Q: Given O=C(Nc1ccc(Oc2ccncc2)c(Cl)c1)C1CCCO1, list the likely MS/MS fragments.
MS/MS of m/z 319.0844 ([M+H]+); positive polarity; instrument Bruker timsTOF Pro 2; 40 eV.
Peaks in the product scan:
 mass/charge    INTENSITY        label
--------------------------------------
     79.0420           71       C5H5N+
    220.0410           56    C14H6NO2+
    221.0479          115 C11H10ClN2O+
    231.0329           30  C12H8ClN2O+
    245.0477           87 C13H10ClN2O+
    247.0273          129 C12H8ClN2O2+
    291.0902          999 C15H16ClN2O2+
    319.0851          271 C16H16ClN2O3+
CCS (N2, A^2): 183.1
